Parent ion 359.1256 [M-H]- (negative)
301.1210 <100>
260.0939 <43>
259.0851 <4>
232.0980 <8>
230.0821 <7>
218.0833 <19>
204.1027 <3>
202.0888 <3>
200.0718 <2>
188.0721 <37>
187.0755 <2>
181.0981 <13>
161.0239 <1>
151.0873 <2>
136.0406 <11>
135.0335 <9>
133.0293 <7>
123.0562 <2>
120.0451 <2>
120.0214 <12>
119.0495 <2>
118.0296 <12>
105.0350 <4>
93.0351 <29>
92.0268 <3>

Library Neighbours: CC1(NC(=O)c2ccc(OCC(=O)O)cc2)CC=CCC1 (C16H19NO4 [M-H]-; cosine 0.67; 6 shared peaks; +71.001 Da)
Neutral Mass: 360.1321
Formula: C18H20N2O6
Fragments: 301.1210 C16H17N2O4-; 260.0939 C14H14NO4-; 218.0833 C12H12NO3-; 188.0721 C11H10NO2-; 93.0351 C6H5O-
Smiles: Cc1cc(C2(NC(=O)c3ccc(OCC(=O)O)cc3)CCOCC2)on1
Instrument: Bruker timsTOF Pro 2
Collision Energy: 40 eV
Ccs: 190.6
